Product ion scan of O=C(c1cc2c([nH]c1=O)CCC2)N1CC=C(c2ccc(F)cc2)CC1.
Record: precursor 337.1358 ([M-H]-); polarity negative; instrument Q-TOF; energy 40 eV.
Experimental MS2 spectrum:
337.1369:100 <C20H18FN2O2->
134.0608:98 <C8H8NO->
319.1251:44 <C20H16FN2O->
133.0526:38 <C8H7NO->
159.0589:30
177.0666:28 <C9H9N2O2->
132.0451:28 <C8H6NO->
292.1154:20
CCS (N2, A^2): 189.5
